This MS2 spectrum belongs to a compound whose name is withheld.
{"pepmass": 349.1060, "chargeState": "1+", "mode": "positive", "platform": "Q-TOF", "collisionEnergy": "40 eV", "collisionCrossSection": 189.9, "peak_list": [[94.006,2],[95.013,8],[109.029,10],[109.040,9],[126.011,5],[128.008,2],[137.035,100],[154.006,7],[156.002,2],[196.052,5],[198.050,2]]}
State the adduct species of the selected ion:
[M+H]+
Which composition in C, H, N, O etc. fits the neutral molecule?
C16H17ClN4O3
What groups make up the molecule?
amide, benzene ring, aryl chloride
Elucidated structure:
O=C(NCCCC(=O)Nc1ccc(Cl)cc1)c1ccc(=O)n(C)n1
